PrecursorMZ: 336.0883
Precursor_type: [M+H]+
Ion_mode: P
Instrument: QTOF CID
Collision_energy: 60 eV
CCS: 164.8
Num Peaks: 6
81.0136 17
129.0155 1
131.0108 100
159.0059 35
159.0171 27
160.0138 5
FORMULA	C14H16F3NO3S
SMILES	CC(CS(C)(=O)=O)N(C(=O)c1cc(F)c(F)c(F)c1)C1CC1
